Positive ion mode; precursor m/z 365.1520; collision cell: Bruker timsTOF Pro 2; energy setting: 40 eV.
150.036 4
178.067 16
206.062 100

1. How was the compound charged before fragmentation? [M+H]+
2. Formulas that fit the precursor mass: C18H21FN2O5 (+3.5 ppm), C18H21F5O2 (-4.0 ppm), C16H21FN6OS (-9.4 ppm); 88 CHNOPSFCl formulas within 10 ppm
3. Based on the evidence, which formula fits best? C18H21FN2O5
4. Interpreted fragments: 206.062 C11H9FNO2+, 178.067 C10H9FNO+, 150.036 C8H5FNO+
5. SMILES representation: O=C(O)CN(C(=O)c1cc(N2CCCC2=O)ccc1F)C1CCOCC1
